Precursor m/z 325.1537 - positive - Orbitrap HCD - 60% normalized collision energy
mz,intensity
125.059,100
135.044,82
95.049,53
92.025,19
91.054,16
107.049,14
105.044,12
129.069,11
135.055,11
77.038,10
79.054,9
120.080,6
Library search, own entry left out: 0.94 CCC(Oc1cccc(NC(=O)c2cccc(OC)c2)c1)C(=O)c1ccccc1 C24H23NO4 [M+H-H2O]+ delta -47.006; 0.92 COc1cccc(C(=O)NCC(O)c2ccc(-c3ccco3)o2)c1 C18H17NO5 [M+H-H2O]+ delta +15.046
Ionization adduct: [M+H]+
State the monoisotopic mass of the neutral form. 324.1474
So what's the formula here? C19H20N2O3
Best-matching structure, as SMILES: c1ccccc1C1NC(=O)CCC1NC(=O)c1cccc(OC)c1
Proposed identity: rac-3-methoxy-N-[(2R,3S)-6-oxo-2-phenylpiperidin-3-yl]benzamide
